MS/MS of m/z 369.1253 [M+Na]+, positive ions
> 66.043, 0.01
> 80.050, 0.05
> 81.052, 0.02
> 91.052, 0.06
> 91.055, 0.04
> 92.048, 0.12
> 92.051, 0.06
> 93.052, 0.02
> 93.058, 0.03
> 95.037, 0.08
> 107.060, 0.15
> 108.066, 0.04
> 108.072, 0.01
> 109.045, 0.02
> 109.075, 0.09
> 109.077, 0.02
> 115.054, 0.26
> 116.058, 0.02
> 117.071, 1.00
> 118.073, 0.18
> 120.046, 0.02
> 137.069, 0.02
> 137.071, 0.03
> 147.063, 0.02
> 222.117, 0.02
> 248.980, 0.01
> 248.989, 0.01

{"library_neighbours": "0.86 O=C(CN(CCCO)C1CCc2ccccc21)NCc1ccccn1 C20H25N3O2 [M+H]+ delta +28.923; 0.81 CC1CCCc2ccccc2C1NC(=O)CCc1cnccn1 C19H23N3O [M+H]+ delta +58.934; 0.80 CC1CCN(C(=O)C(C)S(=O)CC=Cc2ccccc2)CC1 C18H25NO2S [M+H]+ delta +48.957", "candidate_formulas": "C26H18O (+0.9 ppm), C18H22N2O3S (+2.8 ppm), C20H23ClO3 (+7.2 ppm); 79 CHNOPSFCl formulas within 10 ppm", "formula": "C18H22N2O3S", "rdbe": "9", "smiles": "c1ccc2c(c1)CCC2Nc1ccc(NS(=O)(=O)CC)c(OC)c1", "instrument": "Bruker timsTOF Pro 2", "collision_energy": "60 eV", "ccs": "178.8"}
